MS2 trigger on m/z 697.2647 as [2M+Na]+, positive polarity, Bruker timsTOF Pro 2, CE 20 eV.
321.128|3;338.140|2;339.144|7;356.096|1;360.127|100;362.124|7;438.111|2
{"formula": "C15H20FN5OS", "precursor_ion": "C30H40F2N10NaO2S2+"}
